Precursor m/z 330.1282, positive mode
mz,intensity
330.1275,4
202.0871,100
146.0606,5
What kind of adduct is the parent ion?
[M+H]+
Which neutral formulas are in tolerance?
C17H19N3O2S (+3.4 ppm), C11H21F2N3O4S (-3.5 ppm), C9H15F4N7O2 (-4.3 ppm), C19H17F2NO2 (-5.5 ppm), C9H18ClF2N7O2 (+9.3 ppm); 52 CHNOPSFCl formulas within 10 ppm
Which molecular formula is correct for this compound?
C17H19N3O2S
Structure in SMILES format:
C1Cc2cc(C(=O)NCc3nc(C)cs3)ccc2N1C(=O)CC
Instrument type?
Bruker timsTOF Pro 2
Which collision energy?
20 eV
CCS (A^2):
184.9
